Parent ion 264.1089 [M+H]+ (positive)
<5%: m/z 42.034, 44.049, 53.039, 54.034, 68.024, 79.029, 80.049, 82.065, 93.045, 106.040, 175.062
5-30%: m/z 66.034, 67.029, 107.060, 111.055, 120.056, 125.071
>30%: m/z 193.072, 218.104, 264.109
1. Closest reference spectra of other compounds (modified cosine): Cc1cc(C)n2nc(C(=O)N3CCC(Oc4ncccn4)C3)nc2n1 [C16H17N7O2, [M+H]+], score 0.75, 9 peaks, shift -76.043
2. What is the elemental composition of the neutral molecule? C11H13N5O3
3. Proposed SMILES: n12nc(C(=O)N(C)CC(=O)O)nc1nc(C)cc2C
4. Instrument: Orbitrap ID-X, MSn scans merged into one pseudo-MS2
5. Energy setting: stepped or merged NCE 20/30/40/60
